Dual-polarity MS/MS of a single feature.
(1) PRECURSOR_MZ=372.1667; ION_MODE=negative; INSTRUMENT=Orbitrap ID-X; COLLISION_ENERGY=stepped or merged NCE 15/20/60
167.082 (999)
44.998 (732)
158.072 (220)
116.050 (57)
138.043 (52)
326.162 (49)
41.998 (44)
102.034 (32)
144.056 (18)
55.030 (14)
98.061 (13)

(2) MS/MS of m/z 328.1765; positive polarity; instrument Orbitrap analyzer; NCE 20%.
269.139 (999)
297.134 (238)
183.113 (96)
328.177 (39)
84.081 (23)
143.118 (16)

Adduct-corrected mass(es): 327.1685 from 372.1667 as [M+HCOO]-; 327.1692 from 328.1765 as [M+H]+.
Q: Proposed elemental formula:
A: C17H21N5O2
Q: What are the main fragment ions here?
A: from the [M+H]+ precursor, 297.134 C16H17N4O2+; 269.139 C15H17N4O+; 183.113 C9H15N2O2+
Q: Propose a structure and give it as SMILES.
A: CNC(=O)C1CCCCN1C(=O)Cn1cnc(-c2ccccc2)n1
